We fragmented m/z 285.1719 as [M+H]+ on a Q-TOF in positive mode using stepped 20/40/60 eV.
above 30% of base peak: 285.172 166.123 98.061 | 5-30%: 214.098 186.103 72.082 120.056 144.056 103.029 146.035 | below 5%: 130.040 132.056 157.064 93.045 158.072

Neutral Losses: C4H9N (pyrrolidine) to 214.098
Formula: C16H20N4O
Smiles: c1nc(C#N)ccc1NC1CCC(C(=O)N2CCCC2)C1
